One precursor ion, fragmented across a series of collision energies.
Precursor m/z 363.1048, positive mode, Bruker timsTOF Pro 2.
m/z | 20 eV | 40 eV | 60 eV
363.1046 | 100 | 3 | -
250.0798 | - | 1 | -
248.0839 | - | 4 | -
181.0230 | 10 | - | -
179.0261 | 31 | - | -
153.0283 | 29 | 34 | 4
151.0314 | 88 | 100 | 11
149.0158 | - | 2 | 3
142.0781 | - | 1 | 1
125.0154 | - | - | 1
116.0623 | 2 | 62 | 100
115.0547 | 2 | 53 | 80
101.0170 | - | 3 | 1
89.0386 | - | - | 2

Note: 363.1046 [C17H20ClN4OS+] is the top peak at low CE, replaced by 116.0623 [C9H8+] once the energy is high.
Q: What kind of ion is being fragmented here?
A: [M+H]+
Q: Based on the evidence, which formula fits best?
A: C17H19ClN4OS
Q: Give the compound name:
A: 1-[1-(4-chlorophenyl)cyclopropanecarbonyl]-4-(3-methyl-1,2,4-thiadiazol-5-yl)piperazine
Q: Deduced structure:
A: Cc1nsc(N2CCN(C(=O)C3(c4ccc(Cl)cc4)CC3)CC2)n1
